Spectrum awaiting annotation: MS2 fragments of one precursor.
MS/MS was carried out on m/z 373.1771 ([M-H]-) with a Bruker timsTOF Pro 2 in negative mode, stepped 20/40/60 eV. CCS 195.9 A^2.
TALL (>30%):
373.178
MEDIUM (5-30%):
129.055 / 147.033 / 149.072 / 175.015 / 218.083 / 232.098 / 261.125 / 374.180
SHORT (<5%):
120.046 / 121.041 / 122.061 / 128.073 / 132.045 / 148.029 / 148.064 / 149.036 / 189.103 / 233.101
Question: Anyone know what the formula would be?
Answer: C20H26N2O5
Question: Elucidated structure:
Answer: O=C(CC1CCOC1)Nc1cccc2c1OCCN2C(=O)CC1CCOC1
